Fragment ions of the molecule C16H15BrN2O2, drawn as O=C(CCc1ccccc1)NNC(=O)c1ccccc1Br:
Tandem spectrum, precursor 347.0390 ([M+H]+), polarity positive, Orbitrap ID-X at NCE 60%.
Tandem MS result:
**s, over 30%** 105.0695	182.9437
**m, 5 to 30%** 59.0237	91.0538	94.0409	172.9594	214.9812
**w, up to 5%** 79.0538	103.0539	118.0520	154.9490	169.9597	196.9706
